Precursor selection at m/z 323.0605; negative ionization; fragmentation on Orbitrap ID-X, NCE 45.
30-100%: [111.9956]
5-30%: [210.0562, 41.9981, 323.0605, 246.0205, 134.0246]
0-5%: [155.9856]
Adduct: [M-H]-
Neutral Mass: 324.0666
Fragments: 210.0562 C13H8NO2-, 111.9956 C5H3ClN-, 41.9981 CNO-
Formula: C18H13ClN2O2
Rdbe: 13
Groups: amide, benzene ring, pyridine, aryl chloride
Smiles: O=C(Nc1ccc(Oc2ccccc2)cc1)c1ccnc(Cl)c1
